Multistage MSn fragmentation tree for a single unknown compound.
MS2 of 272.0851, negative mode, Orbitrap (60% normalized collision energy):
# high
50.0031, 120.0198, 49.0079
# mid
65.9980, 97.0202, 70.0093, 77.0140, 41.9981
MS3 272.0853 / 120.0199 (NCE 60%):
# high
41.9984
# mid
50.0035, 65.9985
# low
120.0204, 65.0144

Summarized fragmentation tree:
C11H12F2N3O3-, minus C6H10F2O2 gives C5H2N3O-
adduct	[M-H]-
formula	C11H13F2N3O3
smiles	O=C(O)C1CCCN(C(=O)c2cnn(C(F)F)c2)C1
